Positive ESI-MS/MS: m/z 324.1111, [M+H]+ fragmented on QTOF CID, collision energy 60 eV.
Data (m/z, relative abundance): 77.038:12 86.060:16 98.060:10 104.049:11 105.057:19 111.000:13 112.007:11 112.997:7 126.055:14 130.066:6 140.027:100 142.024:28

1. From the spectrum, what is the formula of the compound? C15H18ClN3O3
2. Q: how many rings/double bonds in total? 8
3. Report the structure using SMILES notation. CC(=O)NCCNC(=O)C1CC(=O)N(c2cccc(Cl)c2)C1
